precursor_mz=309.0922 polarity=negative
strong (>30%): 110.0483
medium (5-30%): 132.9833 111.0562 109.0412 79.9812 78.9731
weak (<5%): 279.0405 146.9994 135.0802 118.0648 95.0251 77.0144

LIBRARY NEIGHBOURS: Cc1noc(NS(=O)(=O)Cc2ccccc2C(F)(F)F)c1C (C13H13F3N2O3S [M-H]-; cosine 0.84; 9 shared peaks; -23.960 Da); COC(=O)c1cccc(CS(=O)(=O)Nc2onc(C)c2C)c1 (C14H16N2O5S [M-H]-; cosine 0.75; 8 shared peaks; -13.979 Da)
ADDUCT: [M-H]-
CANDIDATE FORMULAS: C14H18N2O4S (+2.4 ppm), C19H15FO3 (-3.4 ppm), C13H21F2O2PS (+8.7 ppm); 54 CHNOPSFCl formulas within 10 ppm
FORMULA: C14H18N2O4S
GROUPS: methoxy, sulfonamide, benzene ring
SMILES: COCc1ccccc1CS(=O)(=O)Nc1onc(C)c1C
INSTRUMENT: Bruker timsTOF Pro 2
COLLISION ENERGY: 40 eV
CCS: 254.7
